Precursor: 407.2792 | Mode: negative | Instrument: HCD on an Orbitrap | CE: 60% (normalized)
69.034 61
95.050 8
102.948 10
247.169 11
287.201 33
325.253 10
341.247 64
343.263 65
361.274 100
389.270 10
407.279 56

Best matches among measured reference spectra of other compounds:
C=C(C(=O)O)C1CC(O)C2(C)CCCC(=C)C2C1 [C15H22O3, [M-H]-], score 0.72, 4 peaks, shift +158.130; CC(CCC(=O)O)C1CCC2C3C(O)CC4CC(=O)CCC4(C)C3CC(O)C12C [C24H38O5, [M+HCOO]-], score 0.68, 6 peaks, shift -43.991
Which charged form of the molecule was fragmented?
[M-H]-
What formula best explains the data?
C24H40O5
Any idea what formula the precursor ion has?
C24H39O5-
Note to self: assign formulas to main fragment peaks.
389.270 C24H37O4-, 361.274 C23H37O3-, 343.263 C23H35O2-, 341.247 C23H33O2-, 325.253 C23H33O-, 287.201 C19H27O2-, 247.169 C16H23O2-, 69.034 C4H5O-
Please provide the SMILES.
CC(CCC(=O)O)C1CCC2C3C(O)CC4CC(O)CCC4(C)C3CC(O)C12C
Biological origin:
Homo sapiens, Caenorhabditis elegans
